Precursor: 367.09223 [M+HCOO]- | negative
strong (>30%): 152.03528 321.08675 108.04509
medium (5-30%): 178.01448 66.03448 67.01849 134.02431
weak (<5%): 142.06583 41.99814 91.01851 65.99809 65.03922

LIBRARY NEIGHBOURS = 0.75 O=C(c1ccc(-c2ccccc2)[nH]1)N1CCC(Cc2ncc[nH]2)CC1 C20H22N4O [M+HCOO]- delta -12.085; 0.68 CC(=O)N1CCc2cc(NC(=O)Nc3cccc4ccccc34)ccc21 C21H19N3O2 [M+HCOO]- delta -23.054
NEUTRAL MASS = 322.0954
FORMULA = C18H14N2O4
FRAGMENTS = 321.08675 C18H13N2O4-, 178.01448 C8H4NO4-, 152.03528 C7H6NO3-, 134.02431 C7H4NO2-, 108.04509 C6H6NO-
SMILES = O=C(Nc1cc(O)cc(C(=O)O)c1)Nc1ccc2ccccc2c1
NAME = FzM1.8
INSTRUMENT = Orbitrap ID-X
COLLISION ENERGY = stepped or merged NCE 15/20/60
